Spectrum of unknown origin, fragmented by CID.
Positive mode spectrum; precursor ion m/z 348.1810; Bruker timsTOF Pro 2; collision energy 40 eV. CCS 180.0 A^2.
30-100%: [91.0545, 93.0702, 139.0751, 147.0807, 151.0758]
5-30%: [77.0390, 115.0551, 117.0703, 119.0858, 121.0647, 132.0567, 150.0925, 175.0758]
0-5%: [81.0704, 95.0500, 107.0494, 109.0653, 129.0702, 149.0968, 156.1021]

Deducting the [M+H]+ adduct from the precursor gives 348.1810 - 1.0073 = 347.1737 Da.
Taking C19H25NO5 from the 41 candidates at 10 ppm (+1.3 ppm error, RDBE 8).
Reading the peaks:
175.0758 C11H11O2+, loss of C8H15NO3
151.0758 C9H11O2+, loss of C10H15NO3
147.0807 C10H11O+, loss of C9H15NO4
139.0751 C8H11O2+, loss of C11H15NO3
93.0702 C7H9+, loss of C12H17NO5
91.0545 C7H7+, loss of C12H19NO5
77.0390 C6H5+, loss of C13H21NO5; phenyl
Candidate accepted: COc1cccc(C(C)(CC(=O)O)NC(=O)C2CC23CCOCC3)c1, C19H25NO5.
